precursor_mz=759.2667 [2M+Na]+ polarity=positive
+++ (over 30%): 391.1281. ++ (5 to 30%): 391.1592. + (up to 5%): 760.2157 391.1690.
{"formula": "C20H20N2O5", "instrument": "Bruker timsTOF Pro 2", "collision_energy": "20 eV", "ccs": "252.4"}
